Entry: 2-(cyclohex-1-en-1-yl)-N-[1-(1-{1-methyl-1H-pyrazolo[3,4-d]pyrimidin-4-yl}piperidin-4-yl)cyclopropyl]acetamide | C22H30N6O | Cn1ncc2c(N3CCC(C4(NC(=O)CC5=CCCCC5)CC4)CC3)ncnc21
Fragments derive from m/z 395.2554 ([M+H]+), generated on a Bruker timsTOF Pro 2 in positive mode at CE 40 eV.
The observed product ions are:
# m/e  abundance  ion
95.0865  28.4  C7H11+
123.0813  5.6  C8H11O+
124.1131  11.4  C8H14N+
150.0782  9.0  C6H8N5+
162.0783  9.4  C7H8N5+
188.0944  4.5  C9H10N5+
214.1094  11.9  C11H12N5+
230.1408  8.4  C12H16N5+
256.1566  67.3  C14H18N5+
273.1827  100.0  C14H21N6+
299.1628  14.3  C15H19N6O+
395.2576  27.7  C22H31N6O+
CCS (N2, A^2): 197.4
